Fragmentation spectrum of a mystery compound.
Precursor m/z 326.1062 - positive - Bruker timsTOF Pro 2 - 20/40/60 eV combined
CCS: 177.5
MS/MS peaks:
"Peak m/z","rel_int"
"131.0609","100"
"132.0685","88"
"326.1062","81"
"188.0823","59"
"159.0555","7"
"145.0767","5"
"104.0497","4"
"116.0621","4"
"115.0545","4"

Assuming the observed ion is [M+H]+, M is 326.1062 - 1.0073 = 325.0989 Da.
Formula: C18H16ClN3O, +2.3 ppm, RDBE 12 (one of 58 candidates at 10 ppm).
Interpreting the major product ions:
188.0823 C10H10N3O+, loss of C8H7Cl
159.0555 C9H7N2O+, loss of C9H10ClN
132.0685 C8H8N2+, loss of C10H9ClNO
131.0609 C8H7N2+, loss of C10H10ClNO
104.0497 C7H6N+, loss of C11H11ClN2O
The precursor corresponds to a C18H16ClN3O species with structure O=C(Cc1c[nH]c2ncccc12)N1CCC1c1ccc(Cl)cc1.
